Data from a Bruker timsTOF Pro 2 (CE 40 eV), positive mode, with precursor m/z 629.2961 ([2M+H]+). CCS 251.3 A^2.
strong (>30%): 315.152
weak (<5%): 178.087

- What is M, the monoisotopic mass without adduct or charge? 314.1442
- MolecularFormula: C15H20F2N2O3
- Structure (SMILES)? CC(C)Cc1cc(C(=O)N2CC(F)(F)CC2CO)cc(O)n1
